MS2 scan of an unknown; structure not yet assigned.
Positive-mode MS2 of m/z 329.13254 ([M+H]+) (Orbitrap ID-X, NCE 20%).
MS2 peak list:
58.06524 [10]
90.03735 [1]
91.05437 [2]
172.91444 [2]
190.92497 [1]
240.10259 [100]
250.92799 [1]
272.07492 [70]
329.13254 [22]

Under [M+H]+, neutral M equals 329.13254 - 1.0073 = 328.1253 Da.
Of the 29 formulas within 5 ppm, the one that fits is C18H20N2O2S (+2.2 ppm, RDBE 10).
Sub-formulas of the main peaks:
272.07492 C15H14NO2S+, loss of C3H7N
240.10259 C15H14NO2+, loss of C3H7NS
58.06524 C3H8N+, loss of C15H13NO2S
Annotation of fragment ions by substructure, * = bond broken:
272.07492 *Sc1c2cc(OC)ccc2nc2ccc(OC)cc12
240.10259 *c1c2cc(OC)ccc2nc2ccc(OC)cc12
58.06524 *CCCN
To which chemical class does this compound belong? Organoheterocyclic compounds > Quinolines and derivatives > Benzoquinolines
These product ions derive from c1(OC)ccc2nc3ccc(OC)cc3c(SCCCN)c2c1, molecular formula C18H20N2O2S.
